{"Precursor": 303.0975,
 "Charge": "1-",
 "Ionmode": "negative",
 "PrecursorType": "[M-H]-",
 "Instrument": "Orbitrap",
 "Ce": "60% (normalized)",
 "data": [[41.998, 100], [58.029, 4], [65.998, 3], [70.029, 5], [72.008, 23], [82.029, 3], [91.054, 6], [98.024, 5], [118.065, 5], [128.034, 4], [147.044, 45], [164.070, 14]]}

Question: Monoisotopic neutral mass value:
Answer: 304.1059
Question: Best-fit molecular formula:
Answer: C15H16N2O5
Question: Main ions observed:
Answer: 147.044 C9H7O2-; 72.008 C2H2NO2-; 41.998 CNO-
Question: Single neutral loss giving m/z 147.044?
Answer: C6H8N2O3
Question: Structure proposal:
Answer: O=C(CCc1cc(=O)[nH]o1)NC(Cc1ccccc1)C(=O)O
